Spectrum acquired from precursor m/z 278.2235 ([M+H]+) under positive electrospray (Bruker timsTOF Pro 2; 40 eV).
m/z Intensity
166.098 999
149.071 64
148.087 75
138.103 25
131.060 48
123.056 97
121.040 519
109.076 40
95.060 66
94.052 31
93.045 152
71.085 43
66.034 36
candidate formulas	C13H28FN3O2 (-1.2 ppm), C16H27N3O (+2.9 ppm), C14H32NO2P (-3.0 ppm), C15H32ClNO (-3.7 ppm), C13H31N3OS (-9.2 ppm); 6 CHNOPSFCl formulas within 10 ppm
formula	C16H27N3O
fragments	166.098 C8H12N3O+, 121.040 C6H5N2O+, 93.045 C5H5N2+
name	2-[(2,2-diethylbutyl)amino]-N,N-dimethylpyridine-4-carboxamide
smiles	CCC(CC)(CC)CNc1cc(C(=O)N(C)C)ccn1
